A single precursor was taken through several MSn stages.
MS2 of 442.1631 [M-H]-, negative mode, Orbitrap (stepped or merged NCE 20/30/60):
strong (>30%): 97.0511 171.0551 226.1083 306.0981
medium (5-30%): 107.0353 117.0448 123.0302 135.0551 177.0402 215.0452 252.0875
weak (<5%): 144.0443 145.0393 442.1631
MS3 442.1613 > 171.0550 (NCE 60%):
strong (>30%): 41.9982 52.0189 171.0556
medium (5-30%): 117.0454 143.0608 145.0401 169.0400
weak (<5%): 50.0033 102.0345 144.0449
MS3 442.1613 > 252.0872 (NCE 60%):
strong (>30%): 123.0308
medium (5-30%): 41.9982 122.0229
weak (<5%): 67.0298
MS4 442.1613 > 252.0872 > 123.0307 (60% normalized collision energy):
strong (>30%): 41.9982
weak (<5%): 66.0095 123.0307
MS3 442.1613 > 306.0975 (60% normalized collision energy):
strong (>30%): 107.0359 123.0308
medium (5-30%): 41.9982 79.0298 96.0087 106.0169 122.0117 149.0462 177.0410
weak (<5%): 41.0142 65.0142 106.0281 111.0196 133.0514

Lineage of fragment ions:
C23H20N7O3- -(C15H15N2O3)-> C8H5N5-
C23H20N7O3- -(C10H10N2O2)-> C13H10N5O- -(C9H7N)-> C4H3N4O-
C23H20N7O3- -(C7H8N2O)-> C16H12N5O2-
What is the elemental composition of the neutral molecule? C23H21N7O3
So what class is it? Organoheterocyclic compounds / Benzodiazepines
Translate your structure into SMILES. c12ccccc1NC(=O)C(CC(=O)Nc1n[nH]c(CCc3c[nH]c4ccccc34)n1)NC2=O
